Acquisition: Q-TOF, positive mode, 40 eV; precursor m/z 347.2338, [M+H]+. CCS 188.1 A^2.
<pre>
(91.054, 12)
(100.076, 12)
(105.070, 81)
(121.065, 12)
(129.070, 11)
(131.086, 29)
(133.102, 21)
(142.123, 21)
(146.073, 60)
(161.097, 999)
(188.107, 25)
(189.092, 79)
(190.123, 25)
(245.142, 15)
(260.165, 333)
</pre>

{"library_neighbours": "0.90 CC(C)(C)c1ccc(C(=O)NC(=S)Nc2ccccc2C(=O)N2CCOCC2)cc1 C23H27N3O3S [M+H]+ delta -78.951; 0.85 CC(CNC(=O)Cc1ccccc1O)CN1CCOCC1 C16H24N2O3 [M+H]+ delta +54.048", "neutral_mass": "346.2256", "formula": "C20H30N2O3", "smiles": "COc1cc(C2(C(=O)NCC(C)CN3CCOCC3)CC2)ccc1C"}
